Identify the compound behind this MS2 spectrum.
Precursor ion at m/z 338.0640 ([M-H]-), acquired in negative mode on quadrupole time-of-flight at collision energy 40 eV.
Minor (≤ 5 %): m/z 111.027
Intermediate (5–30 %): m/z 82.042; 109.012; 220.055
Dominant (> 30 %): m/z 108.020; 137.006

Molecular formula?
C14H17N3O3S2
Putative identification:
N-[1-(1,1-dioxo-1lambda6-thiolan-3-yl)-1H-pyrazol-5-yl]-2-(5-methylthiophen-2-yl)acetamide
Give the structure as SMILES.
Cc1ccc(CC(=O)Nc2ccnn2C2CCS(=O)(=O)C2)s1
